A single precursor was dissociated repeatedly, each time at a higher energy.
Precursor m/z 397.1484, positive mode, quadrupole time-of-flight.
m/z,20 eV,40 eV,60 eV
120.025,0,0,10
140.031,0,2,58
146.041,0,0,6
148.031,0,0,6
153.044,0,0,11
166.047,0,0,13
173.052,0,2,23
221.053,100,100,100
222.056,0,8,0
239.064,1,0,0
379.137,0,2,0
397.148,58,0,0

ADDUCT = [M+H]+
FORMULA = C21H18F2N4O2
SMILES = Cc1cn(-c2c(F)cccc2F)nc1C(=O)Nc1ccc2c(c1)C(=O)N(C)CC2
